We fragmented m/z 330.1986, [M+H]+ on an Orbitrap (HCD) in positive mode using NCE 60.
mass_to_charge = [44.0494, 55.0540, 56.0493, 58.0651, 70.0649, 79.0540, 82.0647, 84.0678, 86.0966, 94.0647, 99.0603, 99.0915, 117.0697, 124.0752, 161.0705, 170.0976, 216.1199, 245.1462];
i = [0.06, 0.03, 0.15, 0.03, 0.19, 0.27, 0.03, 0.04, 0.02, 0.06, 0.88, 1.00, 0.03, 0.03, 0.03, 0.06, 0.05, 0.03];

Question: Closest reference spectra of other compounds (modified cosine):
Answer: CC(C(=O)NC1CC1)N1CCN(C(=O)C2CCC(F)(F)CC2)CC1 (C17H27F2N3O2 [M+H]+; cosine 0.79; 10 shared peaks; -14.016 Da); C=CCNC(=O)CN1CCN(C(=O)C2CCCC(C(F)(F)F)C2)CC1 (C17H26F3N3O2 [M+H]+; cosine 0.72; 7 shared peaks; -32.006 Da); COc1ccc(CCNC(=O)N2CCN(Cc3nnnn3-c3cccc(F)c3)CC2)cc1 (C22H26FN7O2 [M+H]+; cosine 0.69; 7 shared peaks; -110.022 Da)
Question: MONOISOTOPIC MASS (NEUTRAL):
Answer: 329.1915
Question: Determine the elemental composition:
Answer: C16H25F2N3O2
Question: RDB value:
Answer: 5
Question: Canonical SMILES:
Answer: O=C(CN1CCN(C(=O)C2CCCC(F)(F)C2)CC1)NC1CC1
